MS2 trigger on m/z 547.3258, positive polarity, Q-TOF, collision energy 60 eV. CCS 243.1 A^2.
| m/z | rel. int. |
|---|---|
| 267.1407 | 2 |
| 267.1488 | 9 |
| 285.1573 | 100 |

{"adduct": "[2M+Na]+", "formula": "C15H22N2O2", "smiles": "Cc1cccc(C(=O)NCC2(O)CCCCCC2)n1"}
